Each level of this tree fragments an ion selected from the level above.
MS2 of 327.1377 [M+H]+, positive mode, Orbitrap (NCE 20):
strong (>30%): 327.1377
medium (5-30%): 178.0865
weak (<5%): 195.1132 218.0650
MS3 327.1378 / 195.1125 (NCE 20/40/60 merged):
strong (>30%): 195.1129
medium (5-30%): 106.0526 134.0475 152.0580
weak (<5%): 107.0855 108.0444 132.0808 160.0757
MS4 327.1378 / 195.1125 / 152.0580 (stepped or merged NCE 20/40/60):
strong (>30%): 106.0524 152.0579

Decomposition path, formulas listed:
C15H23N2O4S+, minus C5H8O2S gives C10H15N2O2+, minus C3H7 gives C7H8N2O2+
{"formula": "C15H22N2O4S", "smiles": "CC(C)Cc1cc(C(=O)NC2(C)CCS(=O)(=O)C2)cc(=O)[nH]1"}
